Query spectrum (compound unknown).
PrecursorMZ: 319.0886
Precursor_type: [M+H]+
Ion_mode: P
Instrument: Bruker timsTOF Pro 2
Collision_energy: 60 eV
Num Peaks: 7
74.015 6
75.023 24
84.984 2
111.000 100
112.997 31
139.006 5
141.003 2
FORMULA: C13H19ClN2O3S
SMILES: N(CC)(CC(=O)NC(C)C)S(=O)(=O)c1ccccc1Cl
